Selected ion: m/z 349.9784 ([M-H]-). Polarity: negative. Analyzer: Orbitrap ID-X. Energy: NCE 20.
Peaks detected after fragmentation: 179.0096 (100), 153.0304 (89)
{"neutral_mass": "350.9855", "formula": "C13H10BrN3O4", "precursor_ion": "C13H9BrN3O4-", "fragments": "179.0096 C7H3N2O4-, 153.0304 C6H5N2O3-", "rdbe": "10", "smiles": "O=C(Nc1ccc([N+](=O)[O-])cc1O)Nc1ccccc1Br"}
